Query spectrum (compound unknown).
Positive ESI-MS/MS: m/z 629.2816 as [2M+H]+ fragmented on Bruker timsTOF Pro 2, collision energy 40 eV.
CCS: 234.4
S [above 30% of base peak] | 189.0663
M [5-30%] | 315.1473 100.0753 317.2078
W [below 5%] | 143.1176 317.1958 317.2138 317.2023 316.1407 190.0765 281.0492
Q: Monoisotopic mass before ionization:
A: 314.1379
Q: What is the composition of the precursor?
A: C32H37N8O6+
Q: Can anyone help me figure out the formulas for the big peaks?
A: 189.0663 C10H9N2O2+; 100.0753 C5H10NO+
Q: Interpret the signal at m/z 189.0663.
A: C10H9N2O2+
Q: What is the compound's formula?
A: C16H18N4O3
Q: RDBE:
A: 10
Q: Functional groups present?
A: amide; lactam; benzene ring; piperazine; imidazole
Q: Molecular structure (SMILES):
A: O=c1[nH]c2ccc(C(=O)N3CC(=O)N(C)C4CC43)cc2n1CC
